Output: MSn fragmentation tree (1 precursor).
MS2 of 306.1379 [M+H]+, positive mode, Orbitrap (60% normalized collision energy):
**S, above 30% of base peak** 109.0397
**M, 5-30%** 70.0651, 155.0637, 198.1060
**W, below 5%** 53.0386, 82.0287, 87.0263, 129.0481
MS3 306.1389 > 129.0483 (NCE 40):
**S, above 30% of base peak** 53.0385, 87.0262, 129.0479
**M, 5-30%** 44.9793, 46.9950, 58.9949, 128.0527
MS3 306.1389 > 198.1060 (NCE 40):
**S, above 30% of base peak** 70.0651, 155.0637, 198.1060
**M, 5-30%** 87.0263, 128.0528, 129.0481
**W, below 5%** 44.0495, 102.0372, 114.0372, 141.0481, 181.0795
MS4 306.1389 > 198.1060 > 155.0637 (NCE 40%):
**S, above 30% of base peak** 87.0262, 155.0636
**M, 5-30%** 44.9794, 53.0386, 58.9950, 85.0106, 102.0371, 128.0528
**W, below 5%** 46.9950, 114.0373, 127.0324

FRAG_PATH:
C14H20N5OS+ -(C9H11N3O)-> C5H9N2S+
C14H20N5OS+ -(C5H4N2O)-> C9H16N3S+ -(C2H5N)-> C7H11N2S+
So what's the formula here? C14H19N5OS
Proposed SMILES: Cc1nc(N2CCN(C(=O)c3cn[nH]c3C)CC2)sc1C
